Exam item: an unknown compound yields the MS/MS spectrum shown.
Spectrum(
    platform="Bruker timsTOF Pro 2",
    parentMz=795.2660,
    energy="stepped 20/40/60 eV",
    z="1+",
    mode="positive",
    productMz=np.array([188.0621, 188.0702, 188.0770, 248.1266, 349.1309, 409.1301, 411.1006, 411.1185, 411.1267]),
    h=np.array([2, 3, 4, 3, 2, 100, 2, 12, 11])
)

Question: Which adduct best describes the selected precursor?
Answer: [2M+Na]+
Question: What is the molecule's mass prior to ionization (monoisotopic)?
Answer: 386.1397
Question: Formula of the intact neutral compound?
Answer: C21H23ClN2O3
Question: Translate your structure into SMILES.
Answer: O=C1CCCc2cc(C(=O)N(CCCO)Cc3cccc(Cl)c3)ccc2N1
